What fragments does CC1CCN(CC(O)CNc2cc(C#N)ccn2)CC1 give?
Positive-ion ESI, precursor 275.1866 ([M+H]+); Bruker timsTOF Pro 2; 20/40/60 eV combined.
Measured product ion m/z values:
- high, 30-100%: 103.030 112.113 132.056 176.082 275.187
- mid, 5-30%: 105.045 138.128 156.139 158.072 257.176
- low, 0-5%: 70.066 76.019 96.081 120.056 157.064
CCS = 170.7
